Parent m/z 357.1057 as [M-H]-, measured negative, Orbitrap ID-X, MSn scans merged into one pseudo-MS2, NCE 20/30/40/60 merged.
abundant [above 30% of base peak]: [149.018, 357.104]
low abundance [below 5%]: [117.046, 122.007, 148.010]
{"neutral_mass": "358.1140", "formula": "C22H18N2OS", "fragments": "149.018 C7H5N2S-, 148.010 C7H4N2S-", "smiles": "C(C(=O)Nc1nc2ccccc2s1)C(c1ccccc1)c1ccccc1", "name": "IGS-1.76"}
